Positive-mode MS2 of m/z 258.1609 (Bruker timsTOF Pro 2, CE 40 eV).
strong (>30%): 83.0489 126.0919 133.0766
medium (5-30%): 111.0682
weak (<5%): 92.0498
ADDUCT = [M+H]+
NEUTRAL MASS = 257.1528
PRECURSOR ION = C15H20N3O+
FRAGMENTS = 133.0766 C8H9N2+, 126.0919 C7H12NO+, 111.0682 C6H9NO+, 92.0498 C6H6N+, 83.0489 C5H7O+
FORMULA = C15H19N3O
RDBE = 8
GROUPS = amide; benzene ring; imidazole
SMILES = Cc1nc2ccccc2n1CCNC(=O)C1CC1C
